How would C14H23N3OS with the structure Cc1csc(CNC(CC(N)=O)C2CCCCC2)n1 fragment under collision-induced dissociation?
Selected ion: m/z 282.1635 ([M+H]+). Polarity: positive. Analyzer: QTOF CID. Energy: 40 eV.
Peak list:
<mz>72.003 93.070 95.086 100.022 109.101 110.097 111.104 112.022 112.112 119.086 124.113 129.049 137.096 166.123 223.126</mz>
<intensity>4.6 4.0 15.6 28.3 2.9 5.1 5.4 100.0 6.6 3.7 19.7 2.9 3.6 3.1 7.6</intensity>
CCS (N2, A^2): 167.3
